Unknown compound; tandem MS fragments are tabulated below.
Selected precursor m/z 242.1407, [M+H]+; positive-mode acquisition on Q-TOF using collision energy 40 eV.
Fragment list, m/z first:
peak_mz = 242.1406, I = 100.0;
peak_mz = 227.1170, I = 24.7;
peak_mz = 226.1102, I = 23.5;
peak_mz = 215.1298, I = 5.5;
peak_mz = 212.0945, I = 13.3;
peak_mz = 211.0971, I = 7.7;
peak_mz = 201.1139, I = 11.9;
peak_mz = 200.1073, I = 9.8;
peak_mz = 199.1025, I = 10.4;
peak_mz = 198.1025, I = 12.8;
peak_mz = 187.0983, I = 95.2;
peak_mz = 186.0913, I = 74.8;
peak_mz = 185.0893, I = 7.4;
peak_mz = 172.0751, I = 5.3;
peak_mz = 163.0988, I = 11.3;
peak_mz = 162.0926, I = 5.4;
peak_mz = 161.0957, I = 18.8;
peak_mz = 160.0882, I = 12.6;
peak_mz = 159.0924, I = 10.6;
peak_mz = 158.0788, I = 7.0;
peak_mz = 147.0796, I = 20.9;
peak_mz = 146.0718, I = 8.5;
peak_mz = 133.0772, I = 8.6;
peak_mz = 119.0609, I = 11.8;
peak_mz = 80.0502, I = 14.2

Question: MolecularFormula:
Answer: C13H15N5
Question: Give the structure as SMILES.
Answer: CNc1cc(C)nc2c3c(C)cc(C)nc3nn12
